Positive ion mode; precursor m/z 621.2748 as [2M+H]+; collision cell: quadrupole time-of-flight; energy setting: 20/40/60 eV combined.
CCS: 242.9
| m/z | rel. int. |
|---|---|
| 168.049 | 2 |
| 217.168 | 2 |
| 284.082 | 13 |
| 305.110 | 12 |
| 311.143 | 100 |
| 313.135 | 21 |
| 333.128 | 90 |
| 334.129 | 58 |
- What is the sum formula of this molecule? C15H22N2O3S
- Contained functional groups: amide; sulfonamide; benzene ring; piperidine
- Best-matching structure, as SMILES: CCCS(=O)(=O)NC1CCCN(C(=O)c2ccccc2)C1
